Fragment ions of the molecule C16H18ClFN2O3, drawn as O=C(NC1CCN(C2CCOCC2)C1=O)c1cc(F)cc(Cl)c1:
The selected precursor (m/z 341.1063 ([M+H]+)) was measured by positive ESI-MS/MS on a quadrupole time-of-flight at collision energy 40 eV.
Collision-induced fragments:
30-100%: 156.9863. 5-30%: 83.0497; 84.0445; 86.0599; 128.9909; 156.0013; 239.0397. 0-5%: 82.0653; 140.0704; 140.1085; 168.1033.
Ion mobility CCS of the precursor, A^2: 181.9
